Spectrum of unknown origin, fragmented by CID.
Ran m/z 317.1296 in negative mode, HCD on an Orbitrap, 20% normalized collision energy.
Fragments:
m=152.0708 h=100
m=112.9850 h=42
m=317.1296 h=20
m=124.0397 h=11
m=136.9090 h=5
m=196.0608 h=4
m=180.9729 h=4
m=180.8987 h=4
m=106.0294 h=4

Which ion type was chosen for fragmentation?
[M-H]-
Which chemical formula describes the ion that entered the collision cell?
C17H18FN2O3-
Which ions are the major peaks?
152.0708 C8H10NO2-, 124.0397 C6H6NO2-, 106.0294 C6H4NO-
Which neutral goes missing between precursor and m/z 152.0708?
C9H8FNO
Neutral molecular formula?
C17H19FN2O3
Contained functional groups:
amide, benzene ring, pyridine, aryl fluoride
Translate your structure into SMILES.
CCOc1cn(C)c(C(=O)NCCc2ccc(F)cc2)cc1=O
